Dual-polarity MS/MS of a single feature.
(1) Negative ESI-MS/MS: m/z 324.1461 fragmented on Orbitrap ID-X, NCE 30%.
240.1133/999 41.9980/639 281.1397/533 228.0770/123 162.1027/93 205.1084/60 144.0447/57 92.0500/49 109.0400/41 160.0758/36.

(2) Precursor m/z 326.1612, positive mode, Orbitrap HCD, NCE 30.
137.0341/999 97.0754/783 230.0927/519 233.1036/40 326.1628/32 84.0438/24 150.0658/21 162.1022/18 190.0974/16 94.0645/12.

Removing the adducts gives 325.1534 from 324.1461 as [M-H]-; 325.1539 from 326.1612 as [M+H]+.
formula: C17H19N5O2
fragments: from the [M-H]- precursor, 281.1397 C16H17N4O-; 228.0770 C12H10N3O2-; 205.1084 C10H13N4O-; 162.1027 C9H12N3-; 41.9980 CNO-
smiles: c1ccccc1NC(=O)C1=C(C)NC(=O)NC1c1cn(C)nc1C
name: 4-(1,3-dimethyl-1H-pyrazol-4-yl)-6-methyl-2-oxo-N-phenyl-1,2,3,4-tetrahydro-5-pyrimidinecarboxamide
